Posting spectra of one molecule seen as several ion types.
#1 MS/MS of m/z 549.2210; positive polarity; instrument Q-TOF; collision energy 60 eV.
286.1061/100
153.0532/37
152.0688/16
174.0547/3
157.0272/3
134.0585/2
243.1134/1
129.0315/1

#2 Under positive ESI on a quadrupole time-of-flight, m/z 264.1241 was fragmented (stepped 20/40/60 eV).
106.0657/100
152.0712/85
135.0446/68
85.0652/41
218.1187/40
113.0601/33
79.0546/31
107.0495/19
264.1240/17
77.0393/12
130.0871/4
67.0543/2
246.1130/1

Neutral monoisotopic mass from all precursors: 263.1159 from 549.2210 as [2M+Na]+; 263.1168 from 264.1241 as [M+H]+.
Question: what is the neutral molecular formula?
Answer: C14H17NO4
Question: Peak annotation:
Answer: from the [M+H]+ precursor, 218.1187 C13H16NO2+; 152.0712 C8H10NO2+; 135.0446 C8H7O2+; 106.0657 C7H8N+; 85.0652 C5H9O+
Question: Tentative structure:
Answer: O=C(NC(C(=O)O)c1ccccc1)C1CCCOC1
